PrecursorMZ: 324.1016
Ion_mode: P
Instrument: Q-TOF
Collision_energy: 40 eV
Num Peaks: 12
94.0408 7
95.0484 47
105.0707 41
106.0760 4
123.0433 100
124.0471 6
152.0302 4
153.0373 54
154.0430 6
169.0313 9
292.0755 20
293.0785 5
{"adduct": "[M+H]+", "candidate_formulas": "C14H17N3O4S (+1.1 ppm), C12H19FNO6P (+2.9 ppm), C7H20ClFN5O4P (+5.5 ppm); 63 CHNOPSFCl formulas within 10 ppm", "formula": "C14H17N3O4S", "groups": "ester; methoxy; sulfonamide; benzene ring; pyrazole", "smiles": "COC(=O)c1cc(NS(=O)(=O)c2ccc(C)c(C)c2)n(C)n1"}
